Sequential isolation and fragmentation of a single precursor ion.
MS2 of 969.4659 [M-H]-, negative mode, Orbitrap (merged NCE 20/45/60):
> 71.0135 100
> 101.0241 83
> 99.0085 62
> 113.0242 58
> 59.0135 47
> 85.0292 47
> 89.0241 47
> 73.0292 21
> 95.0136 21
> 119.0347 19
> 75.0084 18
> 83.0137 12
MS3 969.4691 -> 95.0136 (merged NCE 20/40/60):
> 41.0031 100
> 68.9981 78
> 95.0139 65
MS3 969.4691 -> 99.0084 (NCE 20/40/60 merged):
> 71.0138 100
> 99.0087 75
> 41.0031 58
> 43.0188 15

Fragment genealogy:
C48H73O20- -(C43H70O18)-> C5H3O2-
C48H73O20- -(C44H70O17)-> C4H3O3-
formula: C48H74O20
smiles: O1C(CO)C(O)C(O)C(O)C1OC1CC2(C(=O)O)C=CC3(C)C(=CCC4C5(C)CCC(OC6OC(C(=O)O)C(O)C(O)C6OC6OC(CO)C(O)C(O)C6O)C(C)(C)C5CCC43C)C2CC1(C)C
